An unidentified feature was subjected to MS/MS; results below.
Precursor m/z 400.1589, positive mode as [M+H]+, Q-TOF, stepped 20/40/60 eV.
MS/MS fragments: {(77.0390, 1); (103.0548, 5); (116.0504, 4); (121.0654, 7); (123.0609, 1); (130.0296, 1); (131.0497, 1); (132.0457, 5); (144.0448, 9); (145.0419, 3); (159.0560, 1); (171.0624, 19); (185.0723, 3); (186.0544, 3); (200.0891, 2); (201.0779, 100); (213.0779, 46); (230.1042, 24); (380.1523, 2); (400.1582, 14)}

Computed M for [M+H]+: 400.1589 - 1.0073 = 399.1516
Accurate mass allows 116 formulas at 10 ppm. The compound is C20H19F2N5O2 (+2.4 ppm, 13 rings plus double bonds).
Product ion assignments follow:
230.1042 C11H12N5O+, loss of C9H8F2O
171.0624 C9H9F2O+, loss of C11H11N5O
144.0448 C9H6NO+, loss of C11H14F2N4O
103.0548 C8H7+, loss of C12H13F2N5O2
Cleavage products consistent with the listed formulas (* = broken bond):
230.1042 *NCc1nnc2n(C)c(=O)c3ccccc3n12
171.0624 *C(C)c1cccc(OC(F)F)c1
103.0548 *c1cccc(C(*)C)c1
Matched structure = 1-[({1-[3-(difluoromethoxy)phenyl]ethyl}amino)methyl]-4-methyl-4H,5H-[1,2,4]triazolo[4,3-a]quinazolin-5-one, C20H19F2N5O2, c1ccc2c(=O)n(C)c3nnc(CNC(C)c4cccc(OC(F)F)c4)n3c2c1
